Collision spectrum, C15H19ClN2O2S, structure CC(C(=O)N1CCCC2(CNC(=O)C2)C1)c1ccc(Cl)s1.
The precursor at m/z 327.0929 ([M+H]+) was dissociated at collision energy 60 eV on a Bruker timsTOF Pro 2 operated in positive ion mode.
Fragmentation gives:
144.988;81% C6H6ClS+, 139.087;9% C7H11N2O+, 127.087;17% C6H11N2O+, 112.011;10%, 110.060;7% C6H8NO+, 110.019;100% C6H6S+, 109.011;83% C6H5S+, 101.015;6%, 96.081;24% C6H10N+, 91.054;7% C7H7+, 84.044;19% C4H6NO+, 82.065;10% C5H8N+, 79.054;7% C6H7+, 77.039;16% C6H5+
CCS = 171.9
